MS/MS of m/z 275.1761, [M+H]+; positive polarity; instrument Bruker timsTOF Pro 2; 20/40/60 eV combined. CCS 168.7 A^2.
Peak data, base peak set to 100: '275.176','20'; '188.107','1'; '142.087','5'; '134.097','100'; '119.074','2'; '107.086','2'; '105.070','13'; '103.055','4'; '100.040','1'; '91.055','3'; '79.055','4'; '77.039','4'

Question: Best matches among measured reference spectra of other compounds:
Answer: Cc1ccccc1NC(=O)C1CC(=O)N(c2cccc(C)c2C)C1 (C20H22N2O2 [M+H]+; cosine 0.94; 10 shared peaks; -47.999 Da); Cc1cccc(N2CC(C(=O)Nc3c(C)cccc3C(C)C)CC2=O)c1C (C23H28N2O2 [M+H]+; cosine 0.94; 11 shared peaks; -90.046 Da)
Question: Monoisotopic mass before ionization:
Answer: 274.1681
Question: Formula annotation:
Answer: C16H22N2O2
Question: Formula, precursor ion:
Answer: C16H23N2O2+
Question: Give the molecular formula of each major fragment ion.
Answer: 142.087 C7H12NO2+, 134.097 C9H12N+, 105.070 C8H9+
Question: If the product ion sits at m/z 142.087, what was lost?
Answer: C9H11N
Question: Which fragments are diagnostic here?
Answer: 77.039 = phenyl
Question: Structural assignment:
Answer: Cc1cccc(N2CC(C(=O)NC(C)C)CC2=O)c1C
Question: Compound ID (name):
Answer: 1-(2,3-dimethylphenyl)-5-oxo-N-(propan-2-yl)pyrrolidine-3-carboxamide
